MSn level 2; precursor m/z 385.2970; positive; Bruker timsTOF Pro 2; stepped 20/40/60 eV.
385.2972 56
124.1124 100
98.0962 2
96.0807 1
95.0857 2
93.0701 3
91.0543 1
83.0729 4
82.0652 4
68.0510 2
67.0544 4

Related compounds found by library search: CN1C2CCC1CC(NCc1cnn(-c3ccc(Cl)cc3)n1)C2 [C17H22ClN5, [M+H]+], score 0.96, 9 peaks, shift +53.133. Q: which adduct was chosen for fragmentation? [M+H]+. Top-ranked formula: C23H36N4O. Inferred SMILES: Cc1ccccc1CNC(=O)C(C)N1CCN(C2CC3CCC(C2)N3C)CC1.
